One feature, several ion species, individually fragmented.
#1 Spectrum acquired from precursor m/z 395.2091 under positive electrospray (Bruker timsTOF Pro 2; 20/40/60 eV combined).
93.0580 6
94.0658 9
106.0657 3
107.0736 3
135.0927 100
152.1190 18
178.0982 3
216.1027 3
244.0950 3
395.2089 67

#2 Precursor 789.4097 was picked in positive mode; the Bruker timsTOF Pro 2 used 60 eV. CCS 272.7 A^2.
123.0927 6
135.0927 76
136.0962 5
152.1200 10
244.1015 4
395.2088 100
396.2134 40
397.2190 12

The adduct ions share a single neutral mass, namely 394.2018 from 395.2091 as [M+H]+, 394.2012 from 789.4097 as [2M+H]+.
formula: C22H26N4O3
fragments: from the [2M+H]+ precursor, 395.2088 C22H27N4O3+, 152.1200 C8H14N3+, 135.0927 C8H11N2+, 123.0927 C7H11N2+
smiles: CCOc1cc2c(c3[nH]c(C(=O)NCc4ccc(N(C)C)nc4)cc13)OC(C)C2
